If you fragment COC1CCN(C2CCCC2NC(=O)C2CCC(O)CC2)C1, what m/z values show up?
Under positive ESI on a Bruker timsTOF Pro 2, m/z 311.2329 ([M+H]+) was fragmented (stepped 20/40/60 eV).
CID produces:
{"x": [67.0548, 79.0546, 81.0702, 84.0811, 126.0918, 144.1025, 210.1495, 311.2340], "h": [6, 9, 34, 29, 10, 31, 85, 100]}
